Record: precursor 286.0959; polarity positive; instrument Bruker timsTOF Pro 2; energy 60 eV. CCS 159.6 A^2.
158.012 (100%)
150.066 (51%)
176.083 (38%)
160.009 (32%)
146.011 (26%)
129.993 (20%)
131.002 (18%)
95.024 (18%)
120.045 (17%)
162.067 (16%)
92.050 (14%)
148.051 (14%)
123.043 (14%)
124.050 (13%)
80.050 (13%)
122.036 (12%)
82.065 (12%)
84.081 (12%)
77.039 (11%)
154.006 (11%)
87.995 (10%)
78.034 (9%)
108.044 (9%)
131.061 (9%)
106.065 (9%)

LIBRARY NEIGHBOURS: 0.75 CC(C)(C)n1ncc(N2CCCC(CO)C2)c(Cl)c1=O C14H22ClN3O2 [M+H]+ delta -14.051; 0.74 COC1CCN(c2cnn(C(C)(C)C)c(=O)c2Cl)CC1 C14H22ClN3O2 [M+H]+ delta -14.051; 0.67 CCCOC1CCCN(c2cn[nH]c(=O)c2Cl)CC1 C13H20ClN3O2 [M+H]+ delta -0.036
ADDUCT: [M+H]+
FORMULA: C12H16ClN3O3
SMILES: CCOC(=O)C1CCCN(c2cn[nH]c(=O)c2Cl)C1
